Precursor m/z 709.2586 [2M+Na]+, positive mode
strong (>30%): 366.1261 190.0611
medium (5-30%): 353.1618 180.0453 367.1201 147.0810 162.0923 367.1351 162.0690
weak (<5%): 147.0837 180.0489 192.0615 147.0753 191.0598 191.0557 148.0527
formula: C18H21N3O2S
smiles: Cc1c(-c2ccccc2)[nH]c(SC2CCN(C(C)C)C2=O)nc1=O
name: 5-methyl-2-{[2-oxo-1-(propan-2-yl)pyrrolidin-3-yl]sulfanyl}-6-phenyl-1,4-dihydropyrimidin-4-one
instrument: Bruker timsTOF Pro 2
collision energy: 60 eV
ccs: 261.8
